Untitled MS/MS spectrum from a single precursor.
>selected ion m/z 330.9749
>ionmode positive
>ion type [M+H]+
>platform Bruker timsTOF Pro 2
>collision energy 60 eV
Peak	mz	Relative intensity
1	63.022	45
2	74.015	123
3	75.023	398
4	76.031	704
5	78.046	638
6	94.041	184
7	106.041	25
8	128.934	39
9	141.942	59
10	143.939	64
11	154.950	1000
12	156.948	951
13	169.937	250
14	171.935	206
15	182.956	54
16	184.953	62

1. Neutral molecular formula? C11H11BrN2O3S
2. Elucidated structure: COc1ccc(Br)cc1S(=O)(=O)n1ccc(C)n1
